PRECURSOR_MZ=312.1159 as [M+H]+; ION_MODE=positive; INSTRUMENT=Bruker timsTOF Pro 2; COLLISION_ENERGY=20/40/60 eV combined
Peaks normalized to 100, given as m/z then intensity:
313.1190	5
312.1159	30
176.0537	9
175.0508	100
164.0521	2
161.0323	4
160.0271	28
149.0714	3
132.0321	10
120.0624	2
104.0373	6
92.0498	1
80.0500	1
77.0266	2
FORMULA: C14H15F2N3O3
SMILES: COc1cccn2ncc(C(=O)N3CC(O)CC(F)(F)C3)c12
